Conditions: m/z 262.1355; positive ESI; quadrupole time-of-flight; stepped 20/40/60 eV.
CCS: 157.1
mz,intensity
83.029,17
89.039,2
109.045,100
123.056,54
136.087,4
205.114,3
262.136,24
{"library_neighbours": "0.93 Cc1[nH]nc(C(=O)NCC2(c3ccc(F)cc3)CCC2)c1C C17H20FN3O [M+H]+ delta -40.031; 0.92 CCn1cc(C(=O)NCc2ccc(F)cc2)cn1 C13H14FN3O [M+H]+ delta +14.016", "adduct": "[M+H]+", "formula": "C14H16FN3O", "fragments": "136.087 C7H10N3+; 123.056 C6H7N2O+; 109.045 C7H6F+", "smiles": "Cc1c(C(=O)N(C)Cc2ccccc2F)cnn1C"}
